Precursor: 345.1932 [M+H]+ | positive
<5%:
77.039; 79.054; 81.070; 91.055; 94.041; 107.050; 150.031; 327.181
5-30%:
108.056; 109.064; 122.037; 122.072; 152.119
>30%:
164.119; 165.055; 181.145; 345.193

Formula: C18H24N4O3
Precursor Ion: C18H25N4O3+
Fragments: 181.145 C9H17N4+, 165.055 C9H9O3+, 164.119 C9H14N3+
Smiles: Oc1c(OC)cc(C)cc1C(=O)NCCc1nnc2n1CCCCC2
Instrument: Bruker timsTOF Pro 2
Collision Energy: 20/40/60 eV combined
Ccs: 188.9
